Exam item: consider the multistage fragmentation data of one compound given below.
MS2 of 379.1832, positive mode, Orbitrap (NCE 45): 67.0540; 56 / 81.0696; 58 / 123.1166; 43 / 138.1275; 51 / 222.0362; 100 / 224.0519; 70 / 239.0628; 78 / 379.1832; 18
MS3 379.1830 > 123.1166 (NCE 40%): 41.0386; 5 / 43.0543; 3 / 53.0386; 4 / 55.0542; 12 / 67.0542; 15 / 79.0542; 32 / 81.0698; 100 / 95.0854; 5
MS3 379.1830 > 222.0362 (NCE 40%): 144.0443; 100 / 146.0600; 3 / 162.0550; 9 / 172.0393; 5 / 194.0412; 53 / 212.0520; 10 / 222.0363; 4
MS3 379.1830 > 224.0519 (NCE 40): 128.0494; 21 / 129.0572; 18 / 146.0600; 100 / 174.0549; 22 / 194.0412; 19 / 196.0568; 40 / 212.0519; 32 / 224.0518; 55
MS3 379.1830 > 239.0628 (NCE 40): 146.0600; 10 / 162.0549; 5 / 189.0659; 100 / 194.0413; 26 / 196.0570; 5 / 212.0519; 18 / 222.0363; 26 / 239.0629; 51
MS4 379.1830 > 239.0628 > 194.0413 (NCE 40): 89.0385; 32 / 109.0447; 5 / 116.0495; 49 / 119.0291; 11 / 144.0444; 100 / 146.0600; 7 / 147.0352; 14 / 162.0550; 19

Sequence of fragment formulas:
C20H25F2N2O3+ -(C11H10F2N2O3)-> C9H15+
C20H25F2N2O3+ -(C9H19NO)-> C11H6F2NO2+
C20H25F2N2O3+ -(C9H17NO)-> C11H8F2NO2+
C20H25F2N2O3+ -(C9H16O)-> C11H9F2N2O2+ -(CH3NO)-> C10H6F2NO+
{"adduct": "[M+H]+", "formula": "C20H24F2N2O3", "class": "Organoheterocyclic compounds > Quinolines and derivatives > Quinoline carboxamides", "smiles": "CC(C)(O)C1CCC(NC(=O)c2cnc3cc(OC(F)F)ccc3c2)CC1", "name": "HPGDS inhibitor 2"}
